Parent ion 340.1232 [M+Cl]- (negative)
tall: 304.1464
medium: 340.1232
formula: C16H20FN3O2
fragments: 304.1464 C16H19FN3O2-
groups: amide, tertiary amine, benzene ring, indole, morpholine, aryl fluoride
smiles: c12cc(F)ccc1[nH]c(C(=O)NCCCN1CCOCC1)c2
instrument: Orbitrap ID-X
collision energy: 15% (normalized)
